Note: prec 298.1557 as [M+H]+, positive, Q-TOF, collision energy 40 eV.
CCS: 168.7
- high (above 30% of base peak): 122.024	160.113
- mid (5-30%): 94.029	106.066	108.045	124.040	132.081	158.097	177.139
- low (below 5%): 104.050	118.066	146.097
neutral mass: 297.1477
formula: C17H19N3O2
precursor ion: C17H20N3O2+
fragments: 160.113 C11H14N+; 122.024 C6H4NO2+; 106.066 C7H8N+
smiles: O=C(NCC1CCN(c2ccccc2)C1)c1cccnc1O
